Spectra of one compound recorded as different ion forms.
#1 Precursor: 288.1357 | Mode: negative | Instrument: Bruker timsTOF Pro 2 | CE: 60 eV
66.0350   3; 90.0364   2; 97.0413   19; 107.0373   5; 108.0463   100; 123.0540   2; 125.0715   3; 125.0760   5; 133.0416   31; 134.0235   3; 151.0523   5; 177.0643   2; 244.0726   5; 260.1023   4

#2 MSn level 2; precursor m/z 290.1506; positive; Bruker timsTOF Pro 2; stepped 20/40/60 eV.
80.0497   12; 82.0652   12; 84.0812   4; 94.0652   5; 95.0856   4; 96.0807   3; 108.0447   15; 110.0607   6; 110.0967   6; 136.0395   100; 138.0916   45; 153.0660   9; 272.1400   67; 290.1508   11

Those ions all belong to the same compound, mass 289.1430 from 288.1357 as [M-H]-; 289.1433 from 290.1506 as [M+H]+.
1. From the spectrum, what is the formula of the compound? C15H19N3O3
2. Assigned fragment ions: from the [M+H]+ precursor, 272.1400 C15H18N3O2+, 138.0916 C8H12NO+, 136.0395 C7H6NO2+, 108.0447 C6H6NO+, 80.0497 C5H6N+
3. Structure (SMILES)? C(=O)(NC1CCC(=O)NC12CCC2)c1ccc(C)[nH]c1=O
